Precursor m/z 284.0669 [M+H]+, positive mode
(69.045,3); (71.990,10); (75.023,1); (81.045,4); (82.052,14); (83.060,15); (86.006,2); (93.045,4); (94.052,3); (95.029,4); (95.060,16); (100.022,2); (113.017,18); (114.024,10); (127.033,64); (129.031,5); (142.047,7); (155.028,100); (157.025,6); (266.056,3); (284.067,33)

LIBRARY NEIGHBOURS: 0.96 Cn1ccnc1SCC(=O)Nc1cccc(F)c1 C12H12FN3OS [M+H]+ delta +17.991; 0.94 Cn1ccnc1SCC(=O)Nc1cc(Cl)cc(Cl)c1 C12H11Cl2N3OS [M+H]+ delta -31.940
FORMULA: C12H11F2N3OS
FRAGMENTS: 155.028 C6H7N2OS+; 142.047 C7H6F2N+; 127.033 C5H7N2S+; 114.024 C4H6N2S+; 113.017 C4H5N2S+; 83.060 C4H7N2+; 82.052 C4H6N2+; 71.990 C2H2NS+
SMILES: Cn1ccnc1SCC(=O)Nc1c(F)cccc1F
INSTRUMENT: Bruker timsTOF Pro 2
COLLISION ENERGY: stepped 20/40/60 eV
CCS: 157.8
